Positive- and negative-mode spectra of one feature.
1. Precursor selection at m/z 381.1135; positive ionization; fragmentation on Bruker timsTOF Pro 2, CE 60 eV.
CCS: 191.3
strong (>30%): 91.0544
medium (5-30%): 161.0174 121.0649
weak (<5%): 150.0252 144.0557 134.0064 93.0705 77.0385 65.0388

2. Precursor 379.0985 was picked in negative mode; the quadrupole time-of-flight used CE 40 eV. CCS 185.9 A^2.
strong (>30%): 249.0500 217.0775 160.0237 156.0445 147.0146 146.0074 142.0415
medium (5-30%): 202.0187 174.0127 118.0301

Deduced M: 380.1062 from 381.1135 as [M+H]+; 380.1058 from 379.0985 as [M-H]-.
Question: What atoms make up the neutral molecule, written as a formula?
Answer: C18H16N6O2S
Question: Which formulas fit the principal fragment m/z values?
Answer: from the [M+H]+ precursor, 121.0649 C8H9O+, 91.0544 C7H7+, 65.0388 C5H5+
Question: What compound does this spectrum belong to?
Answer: N-[(2-methoxyphenyl)methyl]-2-{[1,2,3,4]tetrazolo[1,5-c]quinazolin-5-ylsulfanyl}acetamide
Question: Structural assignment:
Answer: c1cccc(CNC(=O)CSc2nc3ccccc3c3nnnn23)c1OC
